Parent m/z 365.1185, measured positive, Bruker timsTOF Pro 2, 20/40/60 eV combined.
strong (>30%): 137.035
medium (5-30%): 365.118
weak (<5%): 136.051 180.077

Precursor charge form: [M+H]+. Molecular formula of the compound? C17H18ClFN4O2. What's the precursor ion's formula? C17H19ClFN4O2+. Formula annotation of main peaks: 180.077 C8H10N3O2+; 137.035 C6H5N2O2+. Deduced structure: CC1CN(c2ccc(Cl)c(F)c2)CCN1C(=O)c1cc2n(n1)CCO2.
